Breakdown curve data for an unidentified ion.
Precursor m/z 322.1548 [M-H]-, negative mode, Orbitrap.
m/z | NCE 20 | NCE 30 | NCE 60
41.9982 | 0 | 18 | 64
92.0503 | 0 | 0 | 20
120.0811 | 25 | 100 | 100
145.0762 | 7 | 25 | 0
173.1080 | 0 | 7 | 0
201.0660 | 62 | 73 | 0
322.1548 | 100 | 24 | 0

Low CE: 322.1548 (C19H20N3O2-) most intense. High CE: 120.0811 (C8H10N-) most intense.
Question: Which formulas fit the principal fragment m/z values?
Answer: 201.0660 C11H9N2O2-; 145.0762 C9H9N2-; 120.0811 C8H10N-; 92.0503 C6H6N-; 41.9982 CNO-
Question: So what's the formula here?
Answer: C19H21N3O2
Question: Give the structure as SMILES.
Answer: Cc1cc(C)cc(NC(=O)NC2CCN(c3ccccc3)C2=O)c1
Question: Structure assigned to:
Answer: 1-(3,5-DIMETHYLPHENYL)-3-(2-OXO-1-PHENYLPYRROLIDIN-3-YL)UREA
